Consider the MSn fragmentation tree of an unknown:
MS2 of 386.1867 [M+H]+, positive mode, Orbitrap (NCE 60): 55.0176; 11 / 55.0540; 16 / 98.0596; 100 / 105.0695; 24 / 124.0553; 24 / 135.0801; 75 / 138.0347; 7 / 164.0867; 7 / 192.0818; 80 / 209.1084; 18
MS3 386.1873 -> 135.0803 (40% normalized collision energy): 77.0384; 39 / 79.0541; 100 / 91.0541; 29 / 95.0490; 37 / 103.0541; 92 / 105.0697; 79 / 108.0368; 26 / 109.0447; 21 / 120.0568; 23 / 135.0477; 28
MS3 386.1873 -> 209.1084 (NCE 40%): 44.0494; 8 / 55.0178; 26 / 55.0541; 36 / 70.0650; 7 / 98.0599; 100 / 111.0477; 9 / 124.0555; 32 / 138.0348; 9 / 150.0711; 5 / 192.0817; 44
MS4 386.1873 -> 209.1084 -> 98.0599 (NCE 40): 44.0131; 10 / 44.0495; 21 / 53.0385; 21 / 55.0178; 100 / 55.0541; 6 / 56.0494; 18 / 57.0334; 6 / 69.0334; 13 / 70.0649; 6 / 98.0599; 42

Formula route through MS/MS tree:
C21H25FN3O3+ -(C12H14FN3O2)-> C9H11O+
C21H25FN3O3+ -(C10H11NO2)-> C11H14FN2O+ -(C6H6FN)-> C5H8NO+
Q: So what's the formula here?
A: C21H24FN3O3
Q: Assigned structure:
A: COc1ccc(CCNC(=O)NCC2CC(=O)N(c3ccc(F)cc3)C2)cc1
